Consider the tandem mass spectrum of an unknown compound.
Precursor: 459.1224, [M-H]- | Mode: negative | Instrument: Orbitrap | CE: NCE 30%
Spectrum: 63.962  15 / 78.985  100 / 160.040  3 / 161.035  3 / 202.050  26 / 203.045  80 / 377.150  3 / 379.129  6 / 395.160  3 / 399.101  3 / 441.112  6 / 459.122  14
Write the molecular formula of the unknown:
C22H24N2O7S
Which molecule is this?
Apremilast
Enter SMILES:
CCOc1cc(C(CS(C)(=O)=O)N2C(=O)c3cccc(NC(C)=O)c3C2=O)ccc1OC
